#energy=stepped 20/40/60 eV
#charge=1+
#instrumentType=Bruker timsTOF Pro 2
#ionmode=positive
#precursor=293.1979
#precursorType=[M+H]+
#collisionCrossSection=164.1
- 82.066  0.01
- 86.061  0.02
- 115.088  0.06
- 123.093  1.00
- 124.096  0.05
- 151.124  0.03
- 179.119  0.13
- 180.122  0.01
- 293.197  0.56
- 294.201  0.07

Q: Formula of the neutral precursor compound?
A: C15H24N4O2
Q: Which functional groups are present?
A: amide; pyrazole
Q: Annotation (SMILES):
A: CNC(=O)C1CN(C(=O)C(C)Cc2c(C)nn(C)c2C)C1
Q: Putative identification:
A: N-methyl-1-[2-methyl-3-(1,3,5-trimethyl-1H-pyrazol-4-yl)propanoyl]azetidine-3-carboxamide
